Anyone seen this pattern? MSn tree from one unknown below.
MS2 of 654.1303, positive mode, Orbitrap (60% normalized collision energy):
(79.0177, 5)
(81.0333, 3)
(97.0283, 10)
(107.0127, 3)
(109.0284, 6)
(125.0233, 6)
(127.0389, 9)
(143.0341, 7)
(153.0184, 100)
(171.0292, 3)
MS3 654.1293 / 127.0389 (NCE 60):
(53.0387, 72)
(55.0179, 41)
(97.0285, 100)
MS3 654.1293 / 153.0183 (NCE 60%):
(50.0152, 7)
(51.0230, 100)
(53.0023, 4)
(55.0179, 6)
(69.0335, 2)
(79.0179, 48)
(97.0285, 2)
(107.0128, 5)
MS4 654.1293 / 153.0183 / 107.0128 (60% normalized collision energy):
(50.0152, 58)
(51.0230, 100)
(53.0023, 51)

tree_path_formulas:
C27H28NO18+, minus C21H21NO15 gives C6H7O3+
C27H28NO18+, minus C20H23NO14 gives C7H5O4+, minus CH2O2 gives C6H3O2+
{"adduct": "[M+NH4]+", "formula": "C27H24O18", "class": "Phenylpropanoids and polyketides / Tannins", "np_class": "Shikimates and Phenylpropanoids; Phenolic acids (C6-C1); Gallotannins", "smiles": "O=C(OCC1OC(OC(=O)c2cc(O)c(O)c(O)c2)C(O)C(OC(=O)c2cc(O)c(O)c(O)c2)C1O)c1cc(O)c(O)c(O)c1", "name": "1,3,6-Tris-o-(3,4,5-trihydroxybenzoyl)hexopyranose", "reported_from": "Euphorbia lunulata, Euphorbia fischeriana and others"}
